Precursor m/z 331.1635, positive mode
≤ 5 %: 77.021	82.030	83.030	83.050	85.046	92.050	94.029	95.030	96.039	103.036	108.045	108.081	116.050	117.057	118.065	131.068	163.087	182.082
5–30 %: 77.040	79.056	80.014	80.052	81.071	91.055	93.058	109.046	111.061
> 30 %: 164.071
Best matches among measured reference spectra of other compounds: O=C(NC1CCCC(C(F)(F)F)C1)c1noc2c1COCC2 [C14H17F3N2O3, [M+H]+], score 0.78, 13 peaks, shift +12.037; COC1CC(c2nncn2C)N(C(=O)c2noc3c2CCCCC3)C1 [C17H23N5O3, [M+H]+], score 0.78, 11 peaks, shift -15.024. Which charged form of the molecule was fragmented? [M+H]+. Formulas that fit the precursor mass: C8H24Cl2N10 (-0.1 ppm), C11H27N2O7P (+1.9 ppm), C16H21F3N2O2 (+2.2 ppm), C11H22N8O2S (-7.3 ppm); 44 CHNOPSFCl formulas within 10 ppm. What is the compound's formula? C16H21F3N2O2. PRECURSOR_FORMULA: C16H22F3N2O2+. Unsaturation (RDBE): 6. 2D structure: O=C(NC1CCCC(C(F)(F)F)C1)c1noc2c1CCCCC2. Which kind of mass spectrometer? Bruker timsTOF Pro 2. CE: 60 eV. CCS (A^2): 175.9.
